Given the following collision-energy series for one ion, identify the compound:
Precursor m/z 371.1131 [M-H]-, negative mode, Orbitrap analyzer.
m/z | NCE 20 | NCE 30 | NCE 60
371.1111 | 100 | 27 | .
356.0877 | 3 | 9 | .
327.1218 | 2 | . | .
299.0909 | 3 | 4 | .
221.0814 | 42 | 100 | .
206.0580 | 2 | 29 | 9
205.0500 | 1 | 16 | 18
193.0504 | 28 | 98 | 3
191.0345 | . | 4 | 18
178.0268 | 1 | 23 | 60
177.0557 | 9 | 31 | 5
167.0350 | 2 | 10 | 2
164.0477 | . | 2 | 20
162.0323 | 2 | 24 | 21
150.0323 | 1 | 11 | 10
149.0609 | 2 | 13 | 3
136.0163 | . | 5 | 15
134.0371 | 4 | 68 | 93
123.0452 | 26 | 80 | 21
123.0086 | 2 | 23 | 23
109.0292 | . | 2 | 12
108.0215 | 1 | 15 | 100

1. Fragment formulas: 221.0814 C12H13O4-, 206.0580 C11H10O4-, 205.0500 C11H9O4-, 193.0504 C10H9O4-, 191.0345 C10H7O4-, 178.0268 C9H6O4-, 177.0557 C10H9O3-, 164.0477 C9H8O3-
2. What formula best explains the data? C20H20O7
3. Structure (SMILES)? COc1cc(C(=O)C2(C)OC2(C)C(=O)c2ccc(O)c(OC)c2)ccc1O
